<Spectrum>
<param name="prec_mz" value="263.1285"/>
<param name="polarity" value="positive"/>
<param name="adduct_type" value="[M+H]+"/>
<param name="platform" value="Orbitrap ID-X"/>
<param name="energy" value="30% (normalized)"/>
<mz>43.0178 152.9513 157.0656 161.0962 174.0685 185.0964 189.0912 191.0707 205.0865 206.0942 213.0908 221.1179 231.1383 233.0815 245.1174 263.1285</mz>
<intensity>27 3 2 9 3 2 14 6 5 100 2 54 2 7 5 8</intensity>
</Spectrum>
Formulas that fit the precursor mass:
C8H18N6O2S (+0.1 ppm), C12H19FO5 (-1.6 ppm), C15H18O4 (+2.7 ppm), C13H20F2OS (+3.6 ppm); 7 CHNOPSFCl formulas within 5 ppm
Anyone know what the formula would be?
C15H18O4
Annotate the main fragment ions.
221.1179 C13H17O3+; 206.0942 C12H14O3+; 189.0912 C12H13O2+; 161.0962 C11H13O+; 43.0178 C2H3O+
Q: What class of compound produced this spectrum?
Lipids and lipid-like molecules > Prenol lipids > Terpene lactones
Substance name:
1-Dehydroperuvinine
Suggested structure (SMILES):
C=C1C(=O)OC2CC(C)C3=CC(=O)C(O)C3(C)CC12
